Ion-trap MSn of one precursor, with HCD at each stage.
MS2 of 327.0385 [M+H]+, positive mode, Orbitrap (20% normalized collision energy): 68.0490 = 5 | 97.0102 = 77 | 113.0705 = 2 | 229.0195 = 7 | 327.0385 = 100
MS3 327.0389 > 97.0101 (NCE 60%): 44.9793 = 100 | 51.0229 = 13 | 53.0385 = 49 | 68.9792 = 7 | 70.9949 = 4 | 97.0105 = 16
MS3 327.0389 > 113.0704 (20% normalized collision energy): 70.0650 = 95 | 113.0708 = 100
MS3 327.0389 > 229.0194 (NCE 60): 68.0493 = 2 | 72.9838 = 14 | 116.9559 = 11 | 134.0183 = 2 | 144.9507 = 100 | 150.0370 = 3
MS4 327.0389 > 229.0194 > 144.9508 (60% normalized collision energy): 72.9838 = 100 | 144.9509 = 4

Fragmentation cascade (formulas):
C14H16ClN2OS2+ -(C9H11ClN2OS)-> C5H5S+
C14H16ClN2OS2+ -(C9H7ClS2)-> C5H9N2O+
C14H16ClN2OS2+ -(C5H6S)-> C9H10ClN2OS+ -(C4H8N2)-> C5H2ClOS+
Anyone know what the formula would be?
C14H15ClN2OS2
Structure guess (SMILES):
O=C(NC1CCN(Cc2ccsc2)C1)c1ccc(Cl)s1
